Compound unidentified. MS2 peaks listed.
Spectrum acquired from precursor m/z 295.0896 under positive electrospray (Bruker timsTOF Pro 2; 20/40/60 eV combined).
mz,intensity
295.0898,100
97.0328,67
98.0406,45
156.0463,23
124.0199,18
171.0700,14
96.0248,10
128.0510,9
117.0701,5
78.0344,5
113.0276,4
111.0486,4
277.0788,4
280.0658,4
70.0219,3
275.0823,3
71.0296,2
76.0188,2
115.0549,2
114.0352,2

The [M+H]+ assignment implies a neutral mass of 295.0896 - 1.0073 = 294.0823 Da.
Formula: C14H12F2N2O3, +2.5 ppm, RDBE 9 (one of 51 candidates at 10 ppm).
My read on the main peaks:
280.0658 C13H10F2N2O3+, loss of a methyl radical (CH3)
277.0788 C14H11F2N2O2+, loss of water (H2O)
128.0510 C6H7FNO+, loss of C8H6FNO2
98.0406 C5H5FN+, loss of C9H8FNO3
97.0328 C5H4FN+, loss of C9H9FNO3
96.0248 C5H3FN+, loss of C9H10FNO3
The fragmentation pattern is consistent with COc1cc(OC)c(NC(=O)c2ccncc2F)cc1F, formula C14H12F2N2O3.
